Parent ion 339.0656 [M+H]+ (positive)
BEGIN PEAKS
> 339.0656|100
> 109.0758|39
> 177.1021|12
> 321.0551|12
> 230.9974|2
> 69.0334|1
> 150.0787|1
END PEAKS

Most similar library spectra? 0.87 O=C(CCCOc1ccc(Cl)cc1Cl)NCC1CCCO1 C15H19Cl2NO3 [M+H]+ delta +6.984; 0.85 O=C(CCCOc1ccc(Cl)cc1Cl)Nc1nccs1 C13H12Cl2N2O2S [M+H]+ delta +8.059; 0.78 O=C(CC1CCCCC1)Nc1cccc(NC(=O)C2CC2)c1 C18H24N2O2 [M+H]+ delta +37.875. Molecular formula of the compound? C16H16Cl2N2O2. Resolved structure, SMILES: Cc1ccc(NC(=O)CCCOc2ccc(Cl)cc2Cl)nc1. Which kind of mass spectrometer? Orbitrap ID-X. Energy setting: NCE 20.
